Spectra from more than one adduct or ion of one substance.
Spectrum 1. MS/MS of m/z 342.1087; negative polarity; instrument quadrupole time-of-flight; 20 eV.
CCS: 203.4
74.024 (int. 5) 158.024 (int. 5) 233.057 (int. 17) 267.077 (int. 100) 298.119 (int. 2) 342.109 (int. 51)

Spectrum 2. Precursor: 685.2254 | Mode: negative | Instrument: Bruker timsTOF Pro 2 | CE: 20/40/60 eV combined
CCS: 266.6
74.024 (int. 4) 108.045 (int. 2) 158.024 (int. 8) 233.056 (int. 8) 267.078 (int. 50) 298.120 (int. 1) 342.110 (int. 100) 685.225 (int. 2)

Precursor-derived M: 343.1160 from 342.1087 as [M-H]-, 343.1163 from 685.2254 as [2M-H]-.
FORMULA: C17H17N3O5
FRAGMENTS: from the [2M-H]- precursor, 342.110 C17H16N3O5-; 267.078 C15H11N2O3-; 233.056 C11H9N2O4-; 158.024 C9H4NO2-; 74.024 C2H4NO2-
SMILES: Cn1c(C(=O)Nc2ccc(CC(=O)NCC(=O)O)cc2)cccc1=O
